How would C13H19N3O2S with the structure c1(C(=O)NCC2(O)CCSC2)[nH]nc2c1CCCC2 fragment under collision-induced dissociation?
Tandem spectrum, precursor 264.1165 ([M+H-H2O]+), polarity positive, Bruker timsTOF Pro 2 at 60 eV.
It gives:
149.0712 : 100
99.0264 : 54
77.0383 : 17
121.0403 : 17
94.0645 : 11
65.0387 : 10
67.0541 : 6
84.0036 : 5
91.0542 : 4
80.0490 : 4
121.0763 : 4
81.0581 : 3
